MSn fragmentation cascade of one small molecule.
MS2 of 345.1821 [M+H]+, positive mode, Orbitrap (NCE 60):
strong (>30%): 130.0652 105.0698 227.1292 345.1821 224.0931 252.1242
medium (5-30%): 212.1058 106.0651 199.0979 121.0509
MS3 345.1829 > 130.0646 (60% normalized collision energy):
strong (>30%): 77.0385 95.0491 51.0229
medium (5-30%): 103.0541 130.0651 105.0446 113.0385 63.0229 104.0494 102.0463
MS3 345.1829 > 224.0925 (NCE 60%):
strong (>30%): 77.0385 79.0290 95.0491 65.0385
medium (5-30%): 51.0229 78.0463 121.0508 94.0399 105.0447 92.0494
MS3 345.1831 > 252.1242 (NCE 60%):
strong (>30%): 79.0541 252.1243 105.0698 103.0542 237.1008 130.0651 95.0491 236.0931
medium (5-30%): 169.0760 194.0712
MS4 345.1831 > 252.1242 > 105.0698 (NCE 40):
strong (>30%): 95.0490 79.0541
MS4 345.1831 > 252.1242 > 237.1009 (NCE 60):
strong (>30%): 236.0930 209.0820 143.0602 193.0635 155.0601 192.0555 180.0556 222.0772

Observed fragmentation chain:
C20H21N6+ -(C8H11N)-> C12H10N5+
C20H21N6+ -(C6H7N)-> C14H14N5+ -(C6H5N5)-> C8H9+
C20H21N6+ -(C6H7N)-> C14H14N5+ -(CH3)-> C13H11N5+
Which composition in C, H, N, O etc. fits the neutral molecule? C20H20N6
2D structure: Cc1ccc(Nc2nc(Nc3ccccc3)nc3c2cnn3C)c(C)c1
